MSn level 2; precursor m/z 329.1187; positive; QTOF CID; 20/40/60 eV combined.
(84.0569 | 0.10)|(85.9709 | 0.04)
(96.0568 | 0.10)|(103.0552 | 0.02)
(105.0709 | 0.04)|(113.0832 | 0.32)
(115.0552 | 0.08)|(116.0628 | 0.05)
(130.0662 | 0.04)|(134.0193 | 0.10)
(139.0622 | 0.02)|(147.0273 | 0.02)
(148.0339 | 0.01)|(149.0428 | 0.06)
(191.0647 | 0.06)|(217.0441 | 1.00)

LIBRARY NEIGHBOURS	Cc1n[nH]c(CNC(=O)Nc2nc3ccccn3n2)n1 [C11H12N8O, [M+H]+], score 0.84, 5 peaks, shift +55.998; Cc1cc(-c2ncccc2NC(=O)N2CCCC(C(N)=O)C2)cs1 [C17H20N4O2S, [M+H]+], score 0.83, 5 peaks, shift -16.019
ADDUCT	[M+H]+
NEUTRAL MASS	328.1106
CANDIDATE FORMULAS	C17H19F3OS (+1.7 ppm), C15H16N6OS (+2.4 ppm), C11H21FN2O6S (+3.0 ppm); 66 CHNOPSFCl formulas within 10 ppm
FORMULA	C15H16N6OS
FRAGMENTS	217.0441 C11H9N2OS+, 191.0647 C10H11N2S+, 113.0832 C4H9N4+, 96.0568 C4H6N3+, 84.0569 C3H6N3+
RDBE	11
SMILES	Cc1ccccc1-c1cnc(NC(=O)NCc2ncnn2C)s1
